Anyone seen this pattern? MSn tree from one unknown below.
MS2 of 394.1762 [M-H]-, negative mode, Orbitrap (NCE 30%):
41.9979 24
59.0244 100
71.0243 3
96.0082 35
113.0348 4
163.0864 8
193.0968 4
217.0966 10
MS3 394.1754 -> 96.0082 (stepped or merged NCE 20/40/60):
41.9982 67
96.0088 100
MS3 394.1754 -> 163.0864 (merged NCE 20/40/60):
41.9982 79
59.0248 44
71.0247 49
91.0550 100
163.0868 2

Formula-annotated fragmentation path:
C22H24N3O4- -(C18H22N2O2)-> C4H2NO2-
FORMULA: C22H25N3O4
CLASS: Azolidines
SMILES: O=C(CC1NC(=O)N(CCc2ccccc2)C1=O)NC(CO)Cc1ccccc1
